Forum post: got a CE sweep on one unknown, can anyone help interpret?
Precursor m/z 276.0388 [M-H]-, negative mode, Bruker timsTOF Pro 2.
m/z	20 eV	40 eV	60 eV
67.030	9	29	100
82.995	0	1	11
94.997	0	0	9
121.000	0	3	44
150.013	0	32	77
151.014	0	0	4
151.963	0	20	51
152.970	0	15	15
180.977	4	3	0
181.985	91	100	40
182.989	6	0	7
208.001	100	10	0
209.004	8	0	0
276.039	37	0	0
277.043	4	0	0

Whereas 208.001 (C8H6N3S2-) is the most intense fragment under gentle conditions, 67.030 (C3H3N2-) prevails under harsh ones.
{"fragments": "208.001 C8H6N3S2-; 181.985 C6H4N3S2-; 150.013 C6H4N3S-; 82.995 C4H3S-; 67.030 C3H3N2-", "formula": "C11H11N5S2", "smiles": "c1csc(-c2nnc(SCCn3cccn3)[nH]2)c1", "name": "3-{[2-(1H-pyrazol-1-yl)ethyl]sulfanyl}-5-(thiophen-2-yl)-4H-1,2,4-triazole"}
